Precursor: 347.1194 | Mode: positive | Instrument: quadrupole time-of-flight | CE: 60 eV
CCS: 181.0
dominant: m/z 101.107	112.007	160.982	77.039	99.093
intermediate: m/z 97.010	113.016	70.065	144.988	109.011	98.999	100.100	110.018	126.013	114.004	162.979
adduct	[M+H]+
neutral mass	346.1118
formula	C15H23ClN2O3S
rdbe	5
groups	tertiary amine, sulfonamide, benzene ring, piperazine, aryl chloride
smiles	CCCOc1cc(C)c(Cl)cc1S(=O)(=O)N1CCN(C)CC1
